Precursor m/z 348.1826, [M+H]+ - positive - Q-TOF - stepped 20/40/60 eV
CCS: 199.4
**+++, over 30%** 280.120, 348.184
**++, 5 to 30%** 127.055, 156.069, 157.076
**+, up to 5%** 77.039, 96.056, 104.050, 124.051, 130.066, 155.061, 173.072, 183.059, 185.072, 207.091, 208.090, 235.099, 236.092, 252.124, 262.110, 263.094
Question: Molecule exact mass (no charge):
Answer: 347.1746
Question: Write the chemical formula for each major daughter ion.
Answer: 280.120 C15H14N5O+; 185.072 C11H9N2O+; 157.076 C10H9N2+; 156.069 C10H8N2+; 155.061 C10H7N2+; 130.066 C9H8N+; 96.056 C4H6N3+
Question: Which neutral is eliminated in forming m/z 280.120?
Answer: C5H8
Question: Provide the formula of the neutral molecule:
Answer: C20H21N5O
Question: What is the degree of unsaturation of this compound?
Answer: 13
Question: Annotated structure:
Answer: Cc1c(NC(=O)c2cnnc(-c3ccccc3)c2)cnn1C1CCCC1
